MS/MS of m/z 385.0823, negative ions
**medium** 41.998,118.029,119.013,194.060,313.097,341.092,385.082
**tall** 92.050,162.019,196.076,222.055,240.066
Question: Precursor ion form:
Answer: [M-H]-
Question: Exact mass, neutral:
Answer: 386.0903
Question: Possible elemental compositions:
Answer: C9H16ClF5N6O3 (+0.8 ppm), C17H14F4N2O4 (+1.6 ppm), C22H14N2O5 (-1.8 ppm); 90 CHNOPSFCl formulas within 5 ppm
Question: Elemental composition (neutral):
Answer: C22H14N2O5
Question: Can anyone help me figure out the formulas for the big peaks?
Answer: 240.066 C14H10NO3-; 222.055 C14H8NO2-; 196.076 C13H10NO-; 162.019 C8H4NO3-; 92.050 C6H6N-
Question: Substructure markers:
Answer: 41.998 = cyanate
Question: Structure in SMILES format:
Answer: c1ccc(C(=O)O)cc1NC(=O)c1ccc2c(c1)C(=O)N(c1ccccc1)C2=O
Question: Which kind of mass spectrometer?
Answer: Orbitrap ID-X
Question: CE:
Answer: NCE 45%
